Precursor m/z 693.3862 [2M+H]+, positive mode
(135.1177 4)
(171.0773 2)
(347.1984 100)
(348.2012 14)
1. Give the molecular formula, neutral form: C19H26N2O4
2. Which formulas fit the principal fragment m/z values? 347.1984 C19H27N2O4+, 135.1177 C10H15+
3. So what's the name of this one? (1,3-dimethyl-2,6-dioxo-1,2,3,6-tetrahydropyrimidin-4-yl)methyl 2-(adamantan-1-yl)acetate
4. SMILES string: Cn1c(COC(=O)CC23CC4CC(CC(C4)C2)C3)cc(=O)n(C)c1=O
5. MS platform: Bruker timsTOF Pro 2
6. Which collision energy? 60 eV
7. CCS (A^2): 254.1
